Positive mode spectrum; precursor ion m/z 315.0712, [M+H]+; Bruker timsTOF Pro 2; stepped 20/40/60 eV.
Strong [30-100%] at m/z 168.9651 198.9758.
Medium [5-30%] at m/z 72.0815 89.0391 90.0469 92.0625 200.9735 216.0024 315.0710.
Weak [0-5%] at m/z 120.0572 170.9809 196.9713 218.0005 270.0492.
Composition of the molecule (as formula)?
C13H19BrN2O2
Q: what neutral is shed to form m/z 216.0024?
C5H9NO
Which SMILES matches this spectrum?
O(C)c1ccc(Br)cc1CNC(=O)C(N)C(C)C
